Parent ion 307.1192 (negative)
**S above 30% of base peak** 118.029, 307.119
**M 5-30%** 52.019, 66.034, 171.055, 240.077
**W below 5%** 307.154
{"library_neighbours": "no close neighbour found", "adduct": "[M-H]-", "formula": "C17H16N4O2", "precursor_ion": "C17H15N4O2-", "smiles": "O=C(NCCn1cccc1)c1[nH]nc2c1COc1ccccc1-2", "instrument": "Orbitrap ID-X", "collision_energy": "stepped or merged NCE 20/45/60"}
